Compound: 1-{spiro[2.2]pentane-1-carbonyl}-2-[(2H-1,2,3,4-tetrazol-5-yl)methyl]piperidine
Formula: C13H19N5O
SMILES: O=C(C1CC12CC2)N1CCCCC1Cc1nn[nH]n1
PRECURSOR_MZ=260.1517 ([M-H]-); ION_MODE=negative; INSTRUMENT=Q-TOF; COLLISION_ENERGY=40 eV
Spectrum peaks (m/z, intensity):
81.034 4 C5H5O-, 93.034 15 C6H5O-, 94.068 11 C6H8N-, 95.051 6 C6H7O-, 107.046 3, 107.048 4 C7H7O-, 108.047 3, 119.048 9 C8H7O-, 121.065 4 C8H9O-, 130.065 8 C9H8N-, 147.054 5, 158.064 2, 158.071 4, 162.102 5, 166.111 100 C7H12N5-, 192.112 4, 198.104 3, 260.157 5
Collision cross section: 166.8
